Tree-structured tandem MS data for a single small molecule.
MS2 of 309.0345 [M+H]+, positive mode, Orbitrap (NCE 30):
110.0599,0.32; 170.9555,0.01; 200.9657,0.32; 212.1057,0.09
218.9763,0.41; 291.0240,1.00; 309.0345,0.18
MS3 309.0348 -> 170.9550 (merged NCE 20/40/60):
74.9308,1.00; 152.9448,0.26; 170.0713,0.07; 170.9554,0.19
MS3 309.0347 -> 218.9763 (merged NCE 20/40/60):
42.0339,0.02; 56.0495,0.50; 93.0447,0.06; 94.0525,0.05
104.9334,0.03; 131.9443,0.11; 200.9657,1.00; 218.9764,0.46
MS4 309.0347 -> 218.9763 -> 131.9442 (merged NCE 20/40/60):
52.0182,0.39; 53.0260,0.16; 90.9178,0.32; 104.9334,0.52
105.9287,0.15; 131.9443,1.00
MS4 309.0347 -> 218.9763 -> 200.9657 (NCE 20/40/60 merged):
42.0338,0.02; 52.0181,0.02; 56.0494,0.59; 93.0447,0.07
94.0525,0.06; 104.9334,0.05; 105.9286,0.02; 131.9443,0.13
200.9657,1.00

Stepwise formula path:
C12H14BrN4O+ -(C7H10N2O)-> C5H4BrN2+
1. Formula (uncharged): C12H13BrN4O
2. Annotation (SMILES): Cc1c(Br)c(C(=O)NCc2ccccn2)nn1C
3. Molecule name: 4-bromo-1,5-dimethyl-N-(2-pyridinylmethyl)-1H-pyrazole-3-carboxamide
